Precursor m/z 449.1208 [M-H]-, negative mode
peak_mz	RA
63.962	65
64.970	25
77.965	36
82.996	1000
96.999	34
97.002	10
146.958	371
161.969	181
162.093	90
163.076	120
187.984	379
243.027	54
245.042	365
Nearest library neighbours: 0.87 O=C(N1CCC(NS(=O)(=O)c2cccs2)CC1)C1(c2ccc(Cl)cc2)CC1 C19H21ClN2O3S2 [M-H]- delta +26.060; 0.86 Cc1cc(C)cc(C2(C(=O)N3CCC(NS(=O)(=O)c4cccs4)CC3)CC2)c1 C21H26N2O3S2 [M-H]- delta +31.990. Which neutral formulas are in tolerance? C24H23ClN4OS (-0.1 ppm), C21H26N2O5S2 (-0.5 ppm), C19H28ClF5S2 (+8.8 ppm); 297 CHNOPSFCl formulas within 10 ppm. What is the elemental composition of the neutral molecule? C21H26N2O5S2. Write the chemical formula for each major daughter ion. 245.042 C9H13N2O2S2-; 187.984 C6H6NO2S2-; 161.969 C4H4NO2S2-; 146.958 C4H3O2S2-; 82.996 C4H3S-. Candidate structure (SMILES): CC1(C)Cc2cccc(OCC(=O)N3CCC(NS(=O)(=O)c4cccs4)CC3)c2O1. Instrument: Bruker timsTOF Pro 2. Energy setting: 60 eV. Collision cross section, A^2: 206.7.
